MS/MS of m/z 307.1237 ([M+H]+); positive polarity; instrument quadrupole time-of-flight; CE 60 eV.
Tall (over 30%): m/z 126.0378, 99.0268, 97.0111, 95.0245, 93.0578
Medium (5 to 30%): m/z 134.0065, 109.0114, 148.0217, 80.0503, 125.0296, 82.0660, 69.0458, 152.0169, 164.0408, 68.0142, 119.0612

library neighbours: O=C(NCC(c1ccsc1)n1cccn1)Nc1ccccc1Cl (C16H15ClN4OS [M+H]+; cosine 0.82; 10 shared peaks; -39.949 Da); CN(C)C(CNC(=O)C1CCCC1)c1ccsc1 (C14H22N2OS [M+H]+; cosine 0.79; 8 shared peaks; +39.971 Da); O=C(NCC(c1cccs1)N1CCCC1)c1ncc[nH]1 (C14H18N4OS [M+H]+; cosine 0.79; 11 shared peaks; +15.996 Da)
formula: C14H18N4O2S
smiles: O=C(NCC(c1cccs1)N1CCOCC1)c1ncc[nH]1
